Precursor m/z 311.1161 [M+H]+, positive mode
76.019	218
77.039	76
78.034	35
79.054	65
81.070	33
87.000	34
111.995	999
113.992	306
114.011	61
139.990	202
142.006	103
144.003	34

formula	C15H19ClN2O3
fragments	142.006 C6H5ClNO+, 139.990 C6H3ClNO+, 114.011 C5H5ClN+, 111.995 C5H3ClN+, 79.054 C6H7+, 78.034 C5H4N+, 77.039 C6H5+, 76.019 C5H2N+
smiles	O=C(c1cncc(Cl)c1)N1CCOCC2(CCOCC2)C1
instrument	Bruker timsTOF Pro 2
collision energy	60 eV
ccs	174.2
